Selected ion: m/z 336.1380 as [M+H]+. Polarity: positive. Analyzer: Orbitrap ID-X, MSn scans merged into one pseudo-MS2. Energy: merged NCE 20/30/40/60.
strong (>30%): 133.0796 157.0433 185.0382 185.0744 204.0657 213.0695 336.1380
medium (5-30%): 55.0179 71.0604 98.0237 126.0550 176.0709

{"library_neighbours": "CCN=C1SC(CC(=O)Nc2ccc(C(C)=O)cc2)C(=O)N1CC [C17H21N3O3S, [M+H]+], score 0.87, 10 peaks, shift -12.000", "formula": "C16H21N3O3S", "fragments": "213.0695 C9H13N2O2S+, 204.0657 C11H10NO3+, 185.0744 C8H13N2OS+, 185.0382 C7H9N2O2S+, 157.0433 C6H9N2OS+, 133.0796 C5H13N2S+, 126.0550 C6H8NO2+, 98.0237 C4H4NO2+", "smiles": "CCN=C1SC(C(=O)Nc2ccccc2OC)CC(=O)N1CC", "name": "3-ethyl-2-(ethylimino)-N-(2-methoxyphenyl)-4-oxo-1,3-thiazinane-6-carboxamide"}
